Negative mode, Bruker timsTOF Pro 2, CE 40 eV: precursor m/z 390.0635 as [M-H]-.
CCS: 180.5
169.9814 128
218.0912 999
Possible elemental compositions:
C16H14ClF4N3O2 (-0.7 ppm), C12H20Cl2FN3O6 (-1.4 ppm), C12H21ClF2N3O3PS (+2.5 ppm), C11H17ClF3N5O3S (+3.8 ppm), C12H23Cl2N3O5S (-7.1 ppm); 174 CHNOPSFCl formulas within 10 ppm
Anyone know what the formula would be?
C16H14ClF4N3O2
Determine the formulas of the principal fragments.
218.0912 C9H11F3N3-, 169.9814 C7H2ClFNO-
What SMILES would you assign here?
FC(F)(F)c1cnc(C2CCCN(C(=O)c3cc(F)cc(Cl)c3O)C2)[nH]1
